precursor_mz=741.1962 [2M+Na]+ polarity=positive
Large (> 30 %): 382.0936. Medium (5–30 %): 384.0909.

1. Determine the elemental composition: C18H18ClN3O3
2. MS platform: Bruker timsTOF Pro 2
3. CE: 40 eV
4. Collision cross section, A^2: 256.7
